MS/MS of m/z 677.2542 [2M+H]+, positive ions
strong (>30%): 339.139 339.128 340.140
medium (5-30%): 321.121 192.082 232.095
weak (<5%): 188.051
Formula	C17H17F3N2O2
Groups	amide; alcohol; benzene ring; pyrrolidine; trifluoromethyl
Smiles	Cc1cc[nH]c1C(=O)N1CC(O)CC1c1ccccc1C(F)(F)F
Instrument	Bruker timsTOF Pro 2
Collision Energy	stepped 20/40/60 eV
Ccs	227.0
